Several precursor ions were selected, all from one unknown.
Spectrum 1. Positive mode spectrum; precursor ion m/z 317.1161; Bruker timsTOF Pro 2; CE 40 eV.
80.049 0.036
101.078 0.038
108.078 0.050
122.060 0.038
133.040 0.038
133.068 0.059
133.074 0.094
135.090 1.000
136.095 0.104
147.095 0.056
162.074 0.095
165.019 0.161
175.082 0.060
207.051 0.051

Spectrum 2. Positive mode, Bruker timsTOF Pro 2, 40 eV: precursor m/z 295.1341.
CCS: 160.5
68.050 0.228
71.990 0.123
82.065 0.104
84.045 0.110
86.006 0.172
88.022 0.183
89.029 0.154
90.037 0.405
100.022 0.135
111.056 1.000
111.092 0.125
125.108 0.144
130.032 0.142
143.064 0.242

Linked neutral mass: 294.1269 from 317.1161 as [M+Na]+; 294.1268 from 295.1341 as [M+H]+
Q: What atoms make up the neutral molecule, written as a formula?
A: C12H18N6OS
Q: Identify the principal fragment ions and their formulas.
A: from the [M+H]+ precursor, 143.064 C6H11N2S+; 111.056 C5H7N2O+; 90.037 C3H8NS+; 88.022 C3H6NS+; 68.050 C4H6N+
Q: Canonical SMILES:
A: CCN(CC(C)C#N)C(=O)CSc1nnnn1C1CC1
Q: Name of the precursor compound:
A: N-(2-cyano-2-methylethyl)-2-[(1-cyclopropyl-1H-1,2,3,4-tetrazol-5-yl)sulfanyl]-N-ethylacetamide
